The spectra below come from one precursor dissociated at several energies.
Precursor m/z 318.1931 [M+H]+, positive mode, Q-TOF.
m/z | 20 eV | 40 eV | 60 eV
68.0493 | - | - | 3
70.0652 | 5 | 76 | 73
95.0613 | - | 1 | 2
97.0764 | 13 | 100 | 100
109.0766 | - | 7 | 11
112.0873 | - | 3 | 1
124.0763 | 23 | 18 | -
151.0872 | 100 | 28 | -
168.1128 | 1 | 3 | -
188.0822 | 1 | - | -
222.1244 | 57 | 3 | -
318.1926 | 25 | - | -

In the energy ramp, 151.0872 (C8H11N2O+) starts as the base peak and 97.0764 (C5H9N2+) ends as it.
Formula: C16H23N5O2
Smiles: CCc1nc(C2CCCN2C(=O)CCn2nc(C)cc2C)no1
